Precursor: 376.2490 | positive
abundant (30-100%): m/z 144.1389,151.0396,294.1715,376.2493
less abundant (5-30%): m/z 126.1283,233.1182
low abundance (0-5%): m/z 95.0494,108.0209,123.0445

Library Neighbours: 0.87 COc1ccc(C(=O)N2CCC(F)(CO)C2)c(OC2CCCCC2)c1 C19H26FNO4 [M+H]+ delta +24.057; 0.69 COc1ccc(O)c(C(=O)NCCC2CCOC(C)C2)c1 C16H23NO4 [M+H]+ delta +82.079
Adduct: [M+H]+
Formula: C22H33NO4
Precursor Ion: C22H34NO4+
Fragments: 294.1715 C16H24NO4+; 233.1182 C14H17O3+; 151.0396 C8H7O3+; 144.1389 C8H18NO+; 126.1283 C8H16N+
Rdbe: 7
Smiles: C(CC)C1(CO)CCN(C(=O)c2ccc(OC)cc2OC2CCCCC2)C1
Instrument: Bruker timsTOF Pro 2
Collision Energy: 20/40/60 eV combined
Ccs: 197.9
